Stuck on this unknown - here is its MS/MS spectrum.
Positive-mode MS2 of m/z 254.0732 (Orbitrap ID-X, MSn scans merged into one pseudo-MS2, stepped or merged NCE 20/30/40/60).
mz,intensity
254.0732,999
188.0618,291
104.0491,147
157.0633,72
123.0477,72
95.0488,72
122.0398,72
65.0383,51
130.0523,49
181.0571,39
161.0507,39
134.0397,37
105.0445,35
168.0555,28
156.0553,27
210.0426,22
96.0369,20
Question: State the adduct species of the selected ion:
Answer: [M+H]+
Question: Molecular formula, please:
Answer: C11H9F2N3O2
Question: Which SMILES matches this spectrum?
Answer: O=C(O)c1cc2nc(C3CC3)cc(C(F)F)n2n1
Question: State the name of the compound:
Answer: 5-cyclopropyl-7-(difluoromethyl)pyrazolo[1,5-a]pyrimidine-2-carboxylic acid
